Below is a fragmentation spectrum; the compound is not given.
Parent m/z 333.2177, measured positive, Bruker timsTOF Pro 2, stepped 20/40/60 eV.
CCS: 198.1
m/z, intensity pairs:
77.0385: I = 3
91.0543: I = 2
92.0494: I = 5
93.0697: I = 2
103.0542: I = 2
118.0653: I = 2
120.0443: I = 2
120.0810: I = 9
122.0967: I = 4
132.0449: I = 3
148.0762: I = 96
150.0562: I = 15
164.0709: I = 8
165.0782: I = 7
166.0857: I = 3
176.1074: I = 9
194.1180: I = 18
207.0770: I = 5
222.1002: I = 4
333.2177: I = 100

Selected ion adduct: [M+H]+
Exact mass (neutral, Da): 332.2100
Which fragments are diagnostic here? 77.0385 = phenyl
State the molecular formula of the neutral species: C19H28N2O3
functional_groups: ester; amide; aniline nitrogen; benzene ring
Common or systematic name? (cyclohexylcarbamoyl)methyl 4-(diethylamino)benzoate
Give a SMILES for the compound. O(CC(=O)NC1CCCCC1)C(=O)c1ccc(N(CC)CC)cc1
